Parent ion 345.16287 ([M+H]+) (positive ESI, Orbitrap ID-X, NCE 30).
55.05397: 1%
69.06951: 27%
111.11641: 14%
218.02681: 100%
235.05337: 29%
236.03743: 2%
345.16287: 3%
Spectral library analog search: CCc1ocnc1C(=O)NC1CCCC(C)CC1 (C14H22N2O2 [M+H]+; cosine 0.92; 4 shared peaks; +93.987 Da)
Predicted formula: C19H24N2O2S
Precursor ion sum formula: C19H25N2O2S+
Major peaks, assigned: 235.05337 C11H11N2O2S+; 218.02681 C11H8NO2S+; 111.11641 C8H15+; 69.06951 C5H9+
What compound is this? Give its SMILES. CC1(C)CCCCC1NCc1csc(-c2cccc(C(=O)O)c2)n1
